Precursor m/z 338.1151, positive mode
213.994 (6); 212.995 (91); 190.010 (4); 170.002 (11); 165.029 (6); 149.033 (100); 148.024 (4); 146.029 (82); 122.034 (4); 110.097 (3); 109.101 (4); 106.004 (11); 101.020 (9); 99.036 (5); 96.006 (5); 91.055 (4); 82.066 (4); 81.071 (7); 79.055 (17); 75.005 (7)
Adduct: [M+H]+
Formula: C13H18F3N3O2S
Name: 4-[(2-cyclopropyl-3,3-dimethylazetidin-1-yl)sulfonyl]-1-methyl-3-(trifluoromethyl)-1H-pyrazole
Smiles: Cn1cc(S(=O)(=O)N2CC(C)(C)C2C2CC2)c(C(F)(F)F)n1
Instrument: Bruker timsTOF Pro 2
Collision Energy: 60 eV
Ccs: 164.9
